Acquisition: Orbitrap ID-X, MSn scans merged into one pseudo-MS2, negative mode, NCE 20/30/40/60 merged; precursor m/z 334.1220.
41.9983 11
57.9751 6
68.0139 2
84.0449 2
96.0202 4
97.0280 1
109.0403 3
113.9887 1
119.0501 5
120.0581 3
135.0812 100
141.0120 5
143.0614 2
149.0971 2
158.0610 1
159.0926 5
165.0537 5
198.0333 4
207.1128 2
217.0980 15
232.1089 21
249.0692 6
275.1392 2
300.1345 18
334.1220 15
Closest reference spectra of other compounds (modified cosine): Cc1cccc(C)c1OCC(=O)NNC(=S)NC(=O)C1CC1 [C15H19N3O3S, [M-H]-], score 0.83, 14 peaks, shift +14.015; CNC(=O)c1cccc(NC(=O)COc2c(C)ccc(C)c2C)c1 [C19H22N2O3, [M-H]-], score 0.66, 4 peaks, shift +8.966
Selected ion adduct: [M-H]-
Formula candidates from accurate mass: C15H23ClFNO4 (-2.1 ppm), C16H21N3O3S (-3.2 ppm), C14H20F3N3OS (+4.1 ppm), C12H17N9OS (+4.8 ppm); 30 CHNOPSFCl formulas within 5 ppm
Q: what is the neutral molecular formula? C16H21N3O3S
Annotated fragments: 249.0692 C12H13N2O2S-, 198.0333 C7H8N3O2S-, 159.0926 C10H11N2-, 141.0120 C5H5N2OS-, 135.0812 C9H11O-, 119.0501 C8H7O-, 57.9751 CNS-, 41.9983 CNO-
Suggested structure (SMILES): O(CC(=O)NNC(=S)NC(=O)C1CC1)c1ccc(C(C)C)cc1
